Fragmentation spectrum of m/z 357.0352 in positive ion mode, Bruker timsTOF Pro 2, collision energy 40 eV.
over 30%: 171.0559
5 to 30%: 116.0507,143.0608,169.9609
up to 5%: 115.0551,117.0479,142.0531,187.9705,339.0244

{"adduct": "[M+H]+", "formula": "C16H13BrN4O", "smiles": "Cc1cc(Br)cnc1NC(=O)c1ccc(-n2cccn2)cc1"}
